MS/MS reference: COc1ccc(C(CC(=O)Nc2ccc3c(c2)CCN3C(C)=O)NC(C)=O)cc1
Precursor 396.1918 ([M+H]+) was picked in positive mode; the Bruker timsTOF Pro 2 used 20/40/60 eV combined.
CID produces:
strong (>30%): 133.077 135.081 136.077 187.087 203.082 229.098 337.155
medium (5-30%): 120.058 175.087 177.103 178.088
